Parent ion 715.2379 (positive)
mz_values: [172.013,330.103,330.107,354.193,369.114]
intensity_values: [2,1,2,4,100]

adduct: [2M+Na]+
neutral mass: 346.1241
formula: C17H16F2N4O2
instrument: Bruker timsTOF Pro 2
collision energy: 60 eV
ccs: 259.3
